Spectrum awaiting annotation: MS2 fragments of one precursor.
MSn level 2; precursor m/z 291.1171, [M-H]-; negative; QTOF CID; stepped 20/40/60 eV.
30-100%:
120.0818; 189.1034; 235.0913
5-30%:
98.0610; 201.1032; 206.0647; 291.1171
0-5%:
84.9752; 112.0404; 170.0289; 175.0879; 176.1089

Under [M-H]-, neutral M equals 291.1171 + 1.0073 = 292.1244 Da.
Note: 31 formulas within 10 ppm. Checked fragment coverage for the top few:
C15H20N2O2S -0.6 ppm, 98%
C10H21ClN6S +2.3 ppm, 91%
C8H17FN8OS +4.7 ppm, 97%
C15H17FN2O3 +7.0 ppm, 63%
Formula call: C15H20N2O2S | -0.6 ppm | RDBE 7
Taking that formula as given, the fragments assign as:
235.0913 C12H15N2OS-, loss of C3H4O
206.0647 C11H12NOS-, loss of C4H7NO
201.1032 C12H13N2O-, loss of C3H6OS
189.1034 C11H13N2O-, loss of C4H6OS
120.0818 C8H10N-, loss of C7H9NO2S
Compound: CCC(=O)N1CSCC1C(=O)Nc1ccc(C)cc1C; Formula: C15H20N2O2S
